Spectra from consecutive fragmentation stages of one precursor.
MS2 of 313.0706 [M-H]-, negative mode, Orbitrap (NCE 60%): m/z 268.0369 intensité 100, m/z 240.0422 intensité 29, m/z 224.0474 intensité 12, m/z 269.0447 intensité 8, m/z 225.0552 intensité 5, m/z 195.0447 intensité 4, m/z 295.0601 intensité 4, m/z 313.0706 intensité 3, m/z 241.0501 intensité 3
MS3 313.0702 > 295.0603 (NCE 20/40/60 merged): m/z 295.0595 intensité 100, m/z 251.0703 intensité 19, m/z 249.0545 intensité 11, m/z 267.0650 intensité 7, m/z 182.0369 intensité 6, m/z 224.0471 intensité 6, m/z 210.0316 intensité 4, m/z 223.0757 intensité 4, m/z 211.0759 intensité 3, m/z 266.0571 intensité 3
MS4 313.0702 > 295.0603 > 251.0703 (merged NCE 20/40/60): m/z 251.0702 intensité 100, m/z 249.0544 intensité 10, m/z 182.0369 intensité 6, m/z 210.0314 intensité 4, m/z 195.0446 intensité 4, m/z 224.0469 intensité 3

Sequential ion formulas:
C17H13O6- -(H2O)-> C17H11O5- -(CO2)-> C16H11O3-
formula	C17H14O6
class	Anthraquinones
name	1,3,8-trihydroxy-6-[(2S)-2-hydroxypropyl]anthracene-9,10-dione
smiles	CC(O)Cc1cc(O)c2c(c1)C(=O)c1cc(O)cc(O)c1C2=O
reported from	Penicillium restrictum, Penicillium oxalicum, Echinaster echinophorus, Echinaster brasiliensis
